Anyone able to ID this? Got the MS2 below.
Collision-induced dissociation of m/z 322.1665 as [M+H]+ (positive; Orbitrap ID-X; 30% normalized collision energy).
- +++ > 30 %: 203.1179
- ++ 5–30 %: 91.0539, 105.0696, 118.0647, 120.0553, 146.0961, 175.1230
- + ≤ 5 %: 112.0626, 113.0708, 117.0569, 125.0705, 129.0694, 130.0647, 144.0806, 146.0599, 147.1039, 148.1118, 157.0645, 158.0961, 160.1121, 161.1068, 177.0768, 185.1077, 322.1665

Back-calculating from [M+H]+, 322.1665 - 1.0073 yields a neutral mass of 321.1592 Da.
Note: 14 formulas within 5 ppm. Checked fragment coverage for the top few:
C18H19N5O +0.8 ppm, 100%
C15H20FN5O2 -2.7 ppm, 100%
C16H24N3O2P -4.3 ppm, 99%
Fragment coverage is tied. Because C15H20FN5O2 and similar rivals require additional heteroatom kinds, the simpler C18H19N5O is chosen (+0.8 ppm; RDBE 12).
What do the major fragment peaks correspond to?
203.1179 C12H15N2O+, loss of C6H5N3
146.0961 C10H12N+, loss of C8H8N4O
120.0553 C6H6N3+, loss of C12H14N2O
118.0647 C8H8N+, loss of C10H12N4O
91.0539 C7H7+, loss of C11H13N5O; benzyl/tropylium
Pieces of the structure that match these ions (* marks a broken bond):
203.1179 *CC(=O)NN=C(CC)Cc1ccccc1
146.0961 *N=C(CC)Cc1ccccc1
120.0553 *n1nc2ccccc2n1
118.0647 *N=C(*)Cc1ccccc1
With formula C18H19N5O, the structure that explains the spectrum is CCC(Cc1ccccc1)=NNC(=O)Cn1nc2ccccc2n1.
